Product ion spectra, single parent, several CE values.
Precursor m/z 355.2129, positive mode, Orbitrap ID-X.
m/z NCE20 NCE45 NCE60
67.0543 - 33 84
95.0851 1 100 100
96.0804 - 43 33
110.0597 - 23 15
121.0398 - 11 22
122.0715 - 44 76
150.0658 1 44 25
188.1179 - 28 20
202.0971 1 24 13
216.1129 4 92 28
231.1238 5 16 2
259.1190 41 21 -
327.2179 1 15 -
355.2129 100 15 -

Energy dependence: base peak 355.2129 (C20H27N4O2+) at low CE -> 95.0851 (C7H11+) at high CE.
How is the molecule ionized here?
[M+H]+
Determine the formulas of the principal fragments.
327.2179 C19H27N4O+; 259.1190 C13H15N4O2+; 231.1238 C12H15N4O+; 216.1129 C12H14N3O+; 202.0971 C11H12N3O+; 188.1179 C11H14N3+; 150.0658 C7H8N3O+; 122.0715 C6H8N3+
What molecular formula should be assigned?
C20H26N4O2
Assigned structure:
O=C(C1CCCC2CC21)N1CCC2(C1)CN(c1ncc3c(n1)COC3)C2
